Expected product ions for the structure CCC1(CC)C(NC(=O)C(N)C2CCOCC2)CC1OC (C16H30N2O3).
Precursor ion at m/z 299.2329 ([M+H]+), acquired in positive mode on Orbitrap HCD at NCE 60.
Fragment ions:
# DOMINANT [over 30%]
67.0539 [C5H7+], 97.0644 [C6H9O+], 109.1008 [C8H13+]
# INTERMEDIATE [5 to 30%]
41.0384 [C3H5+], 43.0177 [C2H3O+], 55.0540 [C4H7+], 69.0695 [C5H9+], 71.0488 [C4H7O+], 79.0538 [C6H7+], 81.0695 [C6H9+], 99.0800 [C6H11O+], 114.0909 [C6H12NO+]
